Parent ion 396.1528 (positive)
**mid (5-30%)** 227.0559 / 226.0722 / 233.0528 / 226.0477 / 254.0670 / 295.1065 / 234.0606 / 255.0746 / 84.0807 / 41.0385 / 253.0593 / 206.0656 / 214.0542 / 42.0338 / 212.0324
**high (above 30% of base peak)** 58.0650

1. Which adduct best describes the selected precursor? [M+H]+
2. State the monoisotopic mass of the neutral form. 395.1457
3. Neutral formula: C19H20F3N3O3
4. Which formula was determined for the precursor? C19H21F3N3O3+
5. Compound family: Organoheterocyclic compounds > Quinolines and derivatives > Quinoline carboxylic acids
6. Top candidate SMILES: CC1CN(c2c(F)c(F)c3c(=O)c(C(=O)O)cn(C4CC4)c3c2F)CC(C)N1
7. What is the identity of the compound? Orbifloxacin
8. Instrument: Orbitrap ID-X
9. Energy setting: 60% (normalized)
